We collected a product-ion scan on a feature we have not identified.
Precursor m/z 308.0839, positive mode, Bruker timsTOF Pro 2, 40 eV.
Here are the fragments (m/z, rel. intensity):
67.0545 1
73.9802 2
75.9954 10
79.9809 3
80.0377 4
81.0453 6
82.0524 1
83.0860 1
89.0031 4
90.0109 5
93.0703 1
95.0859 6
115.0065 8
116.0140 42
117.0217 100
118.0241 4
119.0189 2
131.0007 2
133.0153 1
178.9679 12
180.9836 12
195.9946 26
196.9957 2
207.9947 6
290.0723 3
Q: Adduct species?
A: [M+H]+
Q: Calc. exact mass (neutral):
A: 307.0757
Q: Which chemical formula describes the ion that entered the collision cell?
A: C11H19ClN3O3S+
Q: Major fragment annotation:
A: 207.9947 C5H7ClN3O2S+, 195.9946 C4H7ClN3O2S+, 180.9836 C4H6ClN2O2S+, 178.9679 C4H4ClN2O2S+, 117.0217 C4H6ClN2+, 115.0065 C4H4ClN2+, 95.0859 C7H11+, 81.0453 C4H5N2+
Q: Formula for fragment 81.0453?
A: C4H5N2+
Q: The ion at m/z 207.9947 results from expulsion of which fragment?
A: C6H12O
Q: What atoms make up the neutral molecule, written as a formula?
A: C11H18ClN3O3S
Q: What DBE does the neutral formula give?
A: 4
Q: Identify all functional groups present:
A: alcohol, sulfonamide, pyrazole, aryl chloride
Q: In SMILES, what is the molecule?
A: n1(C)ncc(Cl)c1S(=O)(=O)NCC1(O)CCCCC1
